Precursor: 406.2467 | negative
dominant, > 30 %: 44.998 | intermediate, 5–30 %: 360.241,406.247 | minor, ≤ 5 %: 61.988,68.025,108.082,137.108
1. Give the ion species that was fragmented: [M+HCOO]-
2. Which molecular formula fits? C19H31N5O2
3. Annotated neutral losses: CH2O2 (formic acid from the adduct) to 360.241
4. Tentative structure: O=C(NC1CCOC2(CCCCC2)C1)N1CCCC(Cn2ccnn2)C1
5. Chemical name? N-{1-oxaspiro[5.5]undecan-4-yl}-3-[(1H-1,2,3-triazol-1-yl)methyl]piperidine-1-carboxamide
6. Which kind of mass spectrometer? Orbitrap ID-X, MSn scans merged into one pseudo-MS2
7. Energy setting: stepped or merged NCE 15/20/40/60
